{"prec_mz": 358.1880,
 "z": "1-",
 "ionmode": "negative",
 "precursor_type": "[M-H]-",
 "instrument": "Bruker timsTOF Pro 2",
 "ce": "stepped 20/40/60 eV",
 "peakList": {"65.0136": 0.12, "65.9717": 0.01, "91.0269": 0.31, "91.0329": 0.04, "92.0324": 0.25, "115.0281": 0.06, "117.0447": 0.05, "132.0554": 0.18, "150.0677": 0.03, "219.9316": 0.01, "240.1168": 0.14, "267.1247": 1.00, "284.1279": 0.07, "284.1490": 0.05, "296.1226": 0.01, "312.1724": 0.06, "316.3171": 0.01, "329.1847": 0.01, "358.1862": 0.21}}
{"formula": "C18H25N5O3", "precursor_ion": "C18H24N5O3-", "fragments": "284.1490 C15H18N5O-, 150.0677 C7H8N3O-, 132.0554 C7H6N3-, 117.0447 C7H5N2-, 65.0136 C3HN2-", "smiles": "COC1CC(c2nnc(C)o2)N(C(=O)c2cc(C3CCCCC3)n[nH]2)C1"}
